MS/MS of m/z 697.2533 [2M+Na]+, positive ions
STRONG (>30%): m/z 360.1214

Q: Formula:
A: C20H19NO4
Q: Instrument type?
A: Bruker timsTOF Pro 2
Q: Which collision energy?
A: stepped 20/40/60 eV
Q: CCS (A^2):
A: 263.8
